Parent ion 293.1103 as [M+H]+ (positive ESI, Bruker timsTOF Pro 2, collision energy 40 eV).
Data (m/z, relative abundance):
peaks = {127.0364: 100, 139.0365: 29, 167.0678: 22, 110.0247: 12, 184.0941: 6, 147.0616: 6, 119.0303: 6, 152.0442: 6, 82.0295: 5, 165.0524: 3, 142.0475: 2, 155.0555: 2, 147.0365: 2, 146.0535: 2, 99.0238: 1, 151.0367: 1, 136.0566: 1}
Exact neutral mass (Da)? 292.1023. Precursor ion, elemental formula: C15H15F2N2O2+. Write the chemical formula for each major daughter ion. 184.0941 C10H12F2N+, 167.0678 C10H9F2+, 165.0524 C10H7F2+, 152.0442 C9H6F2+, 139.0365 C8H5F2+, 127.0364 C7H5F2+, 110.0247 C5H4NO2+. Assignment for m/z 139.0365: C8H5F2+. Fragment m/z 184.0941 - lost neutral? C5H3NO2. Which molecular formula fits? C15H14F2N2O2. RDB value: 9. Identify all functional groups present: amide; benzene ring; aryl fluoride. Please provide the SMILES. O=C(Cc1ccon1)NCC1(c2ccc(F)cc2F)CC1.
